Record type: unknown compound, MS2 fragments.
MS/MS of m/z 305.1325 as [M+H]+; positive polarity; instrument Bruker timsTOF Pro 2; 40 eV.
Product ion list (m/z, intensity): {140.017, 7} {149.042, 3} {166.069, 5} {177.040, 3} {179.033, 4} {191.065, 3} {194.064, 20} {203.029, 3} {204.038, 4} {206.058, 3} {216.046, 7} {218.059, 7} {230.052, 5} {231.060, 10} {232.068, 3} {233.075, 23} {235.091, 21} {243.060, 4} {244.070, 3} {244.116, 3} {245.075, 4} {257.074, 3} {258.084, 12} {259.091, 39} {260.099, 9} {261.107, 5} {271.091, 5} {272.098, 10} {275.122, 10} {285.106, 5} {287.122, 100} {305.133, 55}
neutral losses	H2O (water) to 287.122
formula	C16H20N2O2S
smiles	O=c1[nH]c(C2CCCCO2)nc2sc3c(c12)CCCCC3
